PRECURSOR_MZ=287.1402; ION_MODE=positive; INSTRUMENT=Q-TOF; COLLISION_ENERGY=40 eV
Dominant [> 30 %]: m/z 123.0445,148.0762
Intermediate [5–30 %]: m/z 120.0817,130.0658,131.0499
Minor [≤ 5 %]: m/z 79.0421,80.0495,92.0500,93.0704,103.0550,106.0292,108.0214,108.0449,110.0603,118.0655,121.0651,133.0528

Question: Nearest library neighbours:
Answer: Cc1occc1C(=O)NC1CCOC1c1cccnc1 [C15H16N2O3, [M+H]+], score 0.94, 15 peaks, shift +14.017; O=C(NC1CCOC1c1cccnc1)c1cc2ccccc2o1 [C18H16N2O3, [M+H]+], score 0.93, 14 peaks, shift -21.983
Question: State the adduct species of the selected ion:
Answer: [M+H]+
Question: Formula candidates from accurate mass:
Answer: C13H19FN2O4 (+0.1 ppm), C15H23ClO3 (-2.3 ppm), C16H18N2O3 (+4.1 ppm), C11H24F2N2S2 (-6.9 ppm), C11H18F4N2O2 (+8.7 ppm); 31 CHNOPSFCl formulas within 10 ppm
Question: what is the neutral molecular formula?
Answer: C16H18N2O3
Question: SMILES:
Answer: CCc1ccc(C(=O)NC2CCOC2c2cccnc2)o1
Question: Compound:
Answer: 5-ethyl-N-[(2R,3S)-2-(pyridin-3-yl)oxolan-3-yl]furan-2-carboxamide
